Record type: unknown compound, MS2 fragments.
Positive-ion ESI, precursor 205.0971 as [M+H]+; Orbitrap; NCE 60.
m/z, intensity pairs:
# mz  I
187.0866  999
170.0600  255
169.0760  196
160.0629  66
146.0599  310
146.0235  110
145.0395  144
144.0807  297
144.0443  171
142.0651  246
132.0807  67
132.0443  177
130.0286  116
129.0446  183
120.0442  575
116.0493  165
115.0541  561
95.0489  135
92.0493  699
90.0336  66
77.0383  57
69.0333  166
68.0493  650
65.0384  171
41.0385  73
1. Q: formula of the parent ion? C11H13N2O2+
2. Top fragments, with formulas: 187.0866 C11H11N2O+; 170.0600 C11H8NO+; 142.0651 C10H8N+
3. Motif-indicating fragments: 77.0383 = phenyl
4. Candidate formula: C11H12N2O2
5. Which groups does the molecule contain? phenol, alcohol, benzene ring, pyrimidine
6. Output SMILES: OCCCc1nc(O)c2ccccc2n1
7. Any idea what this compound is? Pegamine
8. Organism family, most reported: Nitrariaceae
